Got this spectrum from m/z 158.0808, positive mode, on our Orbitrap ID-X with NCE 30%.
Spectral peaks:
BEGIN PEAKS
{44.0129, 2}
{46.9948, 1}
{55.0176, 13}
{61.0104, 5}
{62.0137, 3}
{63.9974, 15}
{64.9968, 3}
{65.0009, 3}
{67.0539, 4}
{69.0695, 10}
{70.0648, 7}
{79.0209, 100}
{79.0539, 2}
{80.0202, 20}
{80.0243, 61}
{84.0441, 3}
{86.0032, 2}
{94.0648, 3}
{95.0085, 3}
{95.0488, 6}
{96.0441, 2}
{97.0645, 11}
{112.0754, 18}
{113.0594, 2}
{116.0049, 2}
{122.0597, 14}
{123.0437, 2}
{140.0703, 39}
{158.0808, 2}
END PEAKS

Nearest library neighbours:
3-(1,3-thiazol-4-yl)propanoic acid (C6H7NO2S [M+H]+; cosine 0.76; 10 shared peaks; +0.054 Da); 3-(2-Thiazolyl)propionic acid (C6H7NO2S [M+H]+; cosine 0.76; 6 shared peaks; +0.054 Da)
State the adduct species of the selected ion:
[M+H]+
What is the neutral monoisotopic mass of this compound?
157.0739
Which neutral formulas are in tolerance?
C7H11NO3 (-2.4 ppm)
State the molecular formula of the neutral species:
C7H11NO3
Loss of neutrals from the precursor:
H2O (water) to 140.0703; H4O2 (two waters) to 122.0597; CH2O2 (formic acid (or H2O + CO)) to 112.0754
Do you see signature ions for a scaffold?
70.0648 = pyrrolinium (proline/pyrrolidine immonium)
Deduced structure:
C1CC(=O)NC1CCC(=O)O
Name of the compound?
3-(5-oxopyrrolidin-2-yl)propanoic acid
